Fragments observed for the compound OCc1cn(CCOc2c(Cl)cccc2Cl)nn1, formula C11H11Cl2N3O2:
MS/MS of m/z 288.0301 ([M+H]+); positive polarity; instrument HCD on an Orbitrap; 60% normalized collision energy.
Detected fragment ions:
peak_mz	Abund	Annotation
54.0463	16
80.0493	100
89.0384	18
98.9995	43	C5H4Cl+
110.9995	15	C6H4Cl+
112.0073	45	C6H5Cl+
115.0541	15
125.0152	39	C7H6Cl+
126.9944	21	C6H4ClO+
128.0023	51
129.0101	72	C6H6ClO+
132.9606	35	C5H3Cl2+
139.0057	75
146.9763	33	C6H5Cl2+
158.9763	18	C7H5Cl2+
162.9712	28	C6H5Cl2O+
172.9669	40
174.9713	15	C7H5Cl2O+
180.0212	24
206.0368	20
